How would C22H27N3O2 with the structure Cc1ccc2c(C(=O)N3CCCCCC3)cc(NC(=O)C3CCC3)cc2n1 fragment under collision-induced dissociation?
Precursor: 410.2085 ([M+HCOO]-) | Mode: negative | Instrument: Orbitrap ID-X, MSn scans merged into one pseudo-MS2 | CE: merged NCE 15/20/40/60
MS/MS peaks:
41.0031, 6 [C2HO-]
41.9984, 6 [CNO-]
44.9978, 14
157.0771, 17 [C10H9N2-]
209.0720, 5 [C13H9N2O-]
211.0876, 12 [C13H11N2O-]
238.0747, 3 [C14H10N2O2-]
280.1454, 8 [C17H18N3O-]
282.1610, 47 [C17H20N3O-]
283.1451, 3
336.1716, 82 [C20H22N3O2-]
364.2028, 100 [C22H26N3O2-]
